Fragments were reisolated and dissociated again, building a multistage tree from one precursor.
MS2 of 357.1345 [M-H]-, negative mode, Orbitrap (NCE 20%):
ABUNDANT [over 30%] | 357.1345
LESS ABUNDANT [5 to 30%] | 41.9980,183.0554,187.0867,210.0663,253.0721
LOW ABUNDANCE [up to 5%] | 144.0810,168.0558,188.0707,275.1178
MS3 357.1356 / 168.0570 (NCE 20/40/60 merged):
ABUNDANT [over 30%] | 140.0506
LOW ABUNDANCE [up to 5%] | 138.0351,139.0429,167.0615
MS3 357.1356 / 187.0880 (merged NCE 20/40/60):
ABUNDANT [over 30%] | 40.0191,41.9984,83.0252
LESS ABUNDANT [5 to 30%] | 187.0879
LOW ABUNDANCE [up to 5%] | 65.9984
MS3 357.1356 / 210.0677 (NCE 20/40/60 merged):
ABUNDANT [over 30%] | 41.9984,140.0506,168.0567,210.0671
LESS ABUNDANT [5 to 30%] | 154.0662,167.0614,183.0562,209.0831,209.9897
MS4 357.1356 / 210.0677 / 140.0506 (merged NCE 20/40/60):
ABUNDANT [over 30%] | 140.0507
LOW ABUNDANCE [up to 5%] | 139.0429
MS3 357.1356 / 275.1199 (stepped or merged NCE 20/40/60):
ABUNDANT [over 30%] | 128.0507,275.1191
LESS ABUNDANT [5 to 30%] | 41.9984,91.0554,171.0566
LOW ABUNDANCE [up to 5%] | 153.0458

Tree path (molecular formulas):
C21H17N4O2-, minus C11H11NO2 gives C10H6N3-
C21H17N4O2-, minus C9H9NO gives C12H8N3O-
Q: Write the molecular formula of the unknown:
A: C21H18N4O2
Q: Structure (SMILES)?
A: O=C(Cc1nnc(-c2ccc3ncccc3c2)o1)NCCc1ccccc1
